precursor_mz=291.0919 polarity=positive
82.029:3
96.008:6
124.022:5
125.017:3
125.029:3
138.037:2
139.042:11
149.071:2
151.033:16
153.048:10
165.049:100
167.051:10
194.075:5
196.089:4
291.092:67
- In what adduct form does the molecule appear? [M+H]+
- Which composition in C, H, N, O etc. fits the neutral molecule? C13H14N4O2S
- Annotate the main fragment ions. 165.049 C8H9N2S+, 153.048 C7H9N2S+, 151.033 C7H7N2S+
- Top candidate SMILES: Cc1cn2c(CN(C)C(=O)c3ccon3)c(C)nc2s1
- Which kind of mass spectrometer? Bruker timsTOF Pro 2
- CE: stepped 20/40/60 eV
- CCS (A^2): 163.9
